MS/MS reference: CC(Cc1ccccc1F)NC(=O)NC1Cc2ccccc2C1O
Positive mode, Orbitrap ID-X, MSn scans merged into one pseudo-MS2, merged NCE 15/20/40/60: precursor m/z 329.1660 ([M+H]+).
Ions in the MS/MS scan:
strong (>30%): 132.0806 [C9H10N+] 117.0572 [C8H7N+]
medium (5-30%): 115.0541 [C9H7+] 89.0385 [C7H5+] 90.0464 [C7H6+] 130.0651 [C9H8N+] 311.1557 [C19H20FN2O+]
weak (<5%): 91.0542 [C7H7+]
